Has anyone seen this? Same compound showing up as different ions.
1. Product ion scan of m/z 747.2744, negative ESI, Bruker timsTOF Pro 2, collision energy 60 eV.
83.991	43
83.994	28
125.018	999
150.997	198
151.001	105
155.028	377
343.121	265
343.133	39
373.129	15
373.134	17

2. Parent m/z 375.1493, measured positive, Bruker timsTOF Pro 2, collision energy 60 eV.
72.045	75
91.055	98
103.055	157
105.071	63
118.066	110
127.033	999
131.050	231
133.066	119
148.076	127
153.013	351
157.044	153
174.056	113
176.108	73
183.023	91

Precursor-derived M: 374.1408 from 747.2744 as [2M-H]-, 374.1420 from 375.1493 as [M+H]+.
FORMULA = C18H22N4O3S
FRAGMENTS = from the [M+H]+ precursor, 157.044 C6H9N2OS+, 153.013 C6H5N2OS+, 131.050 C9H7O+, 127.033 C5H7N2S+, 103.055 C8H7+
SMILES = CN(C)C(=O)c1cccc(CCNC(=O)Nc2nc3c(s2)COCC3)c1
